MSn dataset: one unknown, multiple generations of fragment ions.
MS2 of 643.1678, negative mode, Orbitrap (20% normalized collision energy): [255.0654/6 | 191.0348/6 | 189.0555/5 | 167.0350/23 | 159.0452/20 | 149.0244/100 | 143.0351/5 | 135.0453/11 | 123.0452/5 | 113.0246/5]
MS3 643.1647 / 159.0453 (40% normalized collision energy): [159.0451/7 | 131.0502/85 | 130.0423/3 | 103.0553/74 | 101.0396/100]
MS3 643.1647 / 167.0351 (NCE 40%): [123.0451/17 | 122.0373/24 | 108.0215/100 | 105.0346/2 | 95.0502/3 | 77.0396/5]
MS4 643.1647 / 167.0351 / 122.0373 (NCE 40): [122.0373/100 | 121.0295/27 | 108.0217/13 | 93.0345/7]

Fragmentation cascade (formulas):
C31H31O15-, minus C21H24O13 gives C10H7O2-
C31H31O15-, minus C23H24O11 gives C8H7O4-, minus CHO2 gives C7H6O2-
1. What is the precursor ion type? [M+HCOO]-
2. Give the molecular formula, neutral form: C30H30O13
3. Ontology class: Lipids and lipid-like molecules / Saccharolipids
4. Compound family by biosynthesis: Shikimates and Phenylpropanoids; Phenylethanoids (C6-C2)
5. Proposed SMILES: O=C1C=CC(O)(CC(=O)OCC2OC(OC(=O)CC3(O)C=CC(=O)C=C3)C(OC(=O)Cc3ccccc3)C(O)C2O)C=C1
6. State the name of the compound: Jacaglabroside b
7. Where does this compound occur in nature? Jacaranda glabra
